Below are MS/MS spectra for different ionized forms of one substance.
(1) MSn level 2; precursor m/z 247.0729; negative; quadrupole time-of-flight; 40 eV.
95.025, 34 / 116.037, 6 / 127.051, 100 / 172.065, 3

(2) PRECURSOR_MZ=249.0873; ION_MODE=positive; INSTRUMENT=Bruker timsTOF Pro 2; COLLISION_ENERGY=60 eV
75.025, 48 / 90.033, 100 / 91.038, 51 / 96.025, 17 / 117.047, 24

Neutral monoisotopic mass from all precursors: 248.0802 from 247.0729 as [M-H]-, 248.0800 from 249.0873 as [M+H]+.
Question: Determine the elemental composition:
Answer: C12H12N2O4
Question: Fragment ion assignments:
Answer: from the [M-H]- precursor, 127.051 C5H7N2O2-, 95.025 C4H3N2O-
Question: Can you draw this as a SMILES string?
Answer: COCCc1nc(-c2ccc(C(=O)O)cc2)no1
